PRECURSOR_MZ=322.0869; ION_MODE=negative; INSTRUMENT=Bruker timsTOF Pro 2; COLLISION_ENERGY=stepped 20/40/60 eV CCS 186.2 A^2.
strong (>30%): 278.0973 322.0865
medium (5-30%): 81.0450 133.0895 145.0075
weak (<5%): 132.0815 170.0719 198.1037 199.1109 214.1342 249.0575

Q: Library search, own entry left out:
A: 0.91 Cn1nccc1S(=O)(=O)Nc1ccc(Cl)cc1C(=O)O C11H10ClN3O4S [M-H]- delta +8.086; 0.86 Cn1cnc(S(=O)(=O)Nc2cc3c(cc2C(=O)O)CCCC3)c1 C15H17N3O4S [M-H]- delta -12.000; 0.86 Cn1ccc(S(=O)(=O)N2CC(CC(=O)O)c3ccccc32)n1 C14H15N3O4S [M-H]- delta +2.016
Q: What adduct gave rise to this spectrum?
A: [M-H]-
Q: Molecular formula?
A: C14H17N3O4S
Q: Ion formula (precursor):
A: C14H16N3O4S-
Q: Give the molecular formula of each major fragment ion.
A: 278.0973 C13H16N3O2S-, 145.0075 C4H5N2O2S-, 133.0895 C9H11N-, 81.0450 C4H5N2-
Q: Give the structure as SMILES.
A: CCCc1ccc(NS(=O)(=O)c2ccn(C)n2)c(C(=O)O)c1
